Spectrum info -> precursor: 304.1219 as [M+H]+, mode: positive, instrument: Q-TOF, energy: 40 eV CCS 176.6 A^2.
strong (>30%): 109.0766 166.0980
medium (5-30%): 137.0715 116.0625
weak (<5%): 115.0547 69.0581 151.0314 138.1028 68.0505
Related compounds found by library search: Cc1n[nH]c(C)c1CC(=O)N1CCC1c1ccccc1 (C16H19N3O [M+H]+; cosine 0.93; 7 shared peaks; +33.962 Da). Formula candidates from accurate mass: C11H15F2N5O3 (+1.1 ppm), C8H20Cl2FN7 (+1.6 ppm), C16H18ClN3O (+2.6 ppm), C11H18ClF4N3 (+6.9 ppm), C13H22ClN3OS (-8.5 ppm); 36 CHNOPSFCl formulas within 10 ppm. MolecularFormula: C16H18ClN3O. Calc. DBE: 9. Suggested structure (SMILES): c1(C)n[nH]c(C)c1CC(=O)N1CCC1c1ccc(Cl)cc1.
